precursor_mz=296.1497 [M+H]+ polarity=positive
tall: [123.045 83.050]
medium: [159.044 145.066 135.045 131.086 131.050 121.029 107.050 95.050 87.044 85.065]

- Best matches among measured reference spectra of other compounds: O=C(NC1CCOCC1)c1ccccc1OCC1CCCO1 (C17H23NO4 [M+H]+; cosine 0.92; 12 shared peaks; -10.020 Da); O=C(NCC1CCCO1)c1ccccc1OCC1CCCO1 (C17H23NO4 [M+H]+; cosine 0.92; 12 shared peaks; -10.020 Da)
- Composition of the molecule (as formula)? C15H21NO5
- Which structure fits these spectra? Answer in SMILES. O=C(NCC(O)CO)c1ccccc1OCC1CCCO1
- MS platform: Bruker timsTOF Pro 2
- Collision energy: 40 eV
- CCS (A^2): 166.2
